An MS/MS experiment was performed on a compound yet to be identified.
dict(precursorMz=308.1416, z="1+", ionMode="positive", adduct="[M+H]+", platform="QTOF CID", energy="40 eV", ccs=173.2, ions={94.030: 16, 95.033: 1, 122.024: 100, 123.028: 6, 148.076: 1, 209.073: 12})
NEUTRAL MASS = 307.1332
PRECURSOR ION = C15H19FN3O3+
FRAGMENTS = 209.073 C10H10FN2O2+
FORMULA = C15H18FN3O3
SMILES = NC(=O)C1CC(F)CN1C(=O)c1ccnc(OC2CCC2)c1
